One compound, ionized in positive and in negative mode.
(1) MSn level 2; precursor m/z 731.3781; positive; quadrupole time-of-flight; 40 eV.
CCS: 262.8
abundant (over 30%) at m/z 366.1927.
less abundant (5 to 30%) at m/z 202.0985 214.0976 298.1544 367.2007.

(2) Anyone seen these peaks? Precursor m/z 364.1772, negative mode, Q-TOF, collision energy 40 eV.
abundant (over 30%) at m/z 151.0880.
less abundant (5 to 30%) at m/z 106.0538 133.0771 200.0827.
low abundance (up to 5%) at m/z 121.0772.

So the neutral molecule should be 365.1854 from 731.3781 as [2M+H]+, 365.1845 from 364.1772 as [M-H]-.
formula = C20H23N5O2
fragments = from the [2M+H]+ precursor, 366.1927 C20H24N5O2+; 298.1544 C17H20N3O2+; 214.0976 C12H12N3O+; 202.0985 C11H12N3O+
smiles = C1CCOC(c2cn[nH]c2)C1CNC(=O)c1cccc(Cn2ccnc2)c1
